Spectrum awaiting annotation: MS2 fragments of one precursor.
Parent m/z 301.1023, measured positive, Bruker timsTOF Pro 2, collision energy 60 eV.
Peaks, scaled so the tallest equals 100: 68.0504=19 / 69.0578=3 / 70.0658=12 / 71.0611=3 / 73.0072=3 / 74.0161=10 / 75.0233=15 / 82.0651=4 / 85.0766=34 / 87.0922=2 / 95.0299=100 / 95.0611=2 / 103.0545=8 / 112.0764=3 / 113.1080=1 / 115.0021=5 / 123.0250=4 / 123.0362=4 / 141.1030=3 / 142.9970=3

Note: [M+H]+ assumed; M = 301.1023 - 1.0073 = 300.0950 Da.
Q: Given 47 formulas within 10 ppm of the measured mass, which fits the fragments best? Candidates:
C13H17FN2O3S +2.1 ppm, 100%
C13H20N2O2S2 -5.3 ppm, 97%
C16H16N2O2S +5.9 ppm, 98%
C11H14F2N6S -6.2 ppm, 98%
Fragment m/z 115.0021 (C5H4FS+) is derivable from C13H17FN2O3S only; C16H16N2O2S lacks the atoms for it.
Of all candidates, C13H17FN2O3S explains the product ions best (+2.1 ppm, RDBE 6).
My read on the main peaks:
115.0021 C5H4FS+, loss of C8H14N2O3
95.0299 C6H4F+, loss of C7H14N2O3S
85.0766 C4H9N2+, loss of C9H9FO3S
82.0651 C5H8N+, loss of C8H10FNO3S
75.0233 C6H3+, loss of C7H15FN2O3S
70.0658 C4H8N+, loss of C9H10FNO3S; pyrrolinium (proline/pyrrolidine immonium)
68.0504 C4H6N+, loss of C9H12FNO3S
Substructure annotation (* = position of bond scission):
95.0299 *c1ccc(F)cc1
85.0766 *N1CCC(N)C1
75.0233 *c1ccc(*)cc1
68.0504 *C1CCN(*)C1
Answer: C13H17FN2O3S, CC(C(=O)N1CCC(N)C1)S(=O)(=O)c1ccc(F)cc1
